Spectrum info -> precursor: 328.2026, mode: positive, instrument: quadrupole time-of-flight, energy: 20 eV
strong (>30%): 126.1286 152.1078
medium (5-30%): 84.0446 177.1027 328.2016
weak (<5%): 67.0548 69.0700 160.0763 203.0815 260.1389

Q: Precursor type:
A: [M+H]+
Q: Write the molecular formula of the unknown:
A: C19H25N3O2
Q: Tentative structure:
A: O=C1CC(CNC(=O)N(C2CCCC2)C2CC2)c2ccccc2N1
